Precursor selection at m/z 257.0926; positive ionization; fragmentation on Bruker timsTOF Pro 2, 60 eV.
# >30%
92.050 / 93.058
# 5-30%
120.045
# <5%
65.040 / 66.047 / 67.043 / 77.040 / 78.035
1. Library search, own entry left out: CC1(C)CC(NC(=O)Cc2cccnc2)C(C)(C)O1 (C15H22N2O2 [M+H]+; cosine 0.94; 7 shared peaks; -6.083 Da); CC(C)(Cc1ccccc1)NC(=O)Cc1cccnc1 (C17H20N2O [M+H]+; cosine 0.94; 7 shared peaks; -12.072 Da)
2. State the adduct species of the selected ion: [M+H]+
3. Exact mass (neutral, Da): 256.0848
4. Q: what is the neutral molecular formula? C14H12N2O3
5. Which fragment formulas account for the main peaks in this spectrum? 120.045 C7H6NO+; 93.058 C6H7N+; 92.050 C6H6N+
6. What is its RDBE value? 10
7. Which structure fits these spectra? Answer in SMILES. O=C(Cc1cccnc1)Nc1ccc(C(=O)O)cc1
8. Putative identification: 4-[2-(pyridin-3-yl)acetamido]benzoic acid
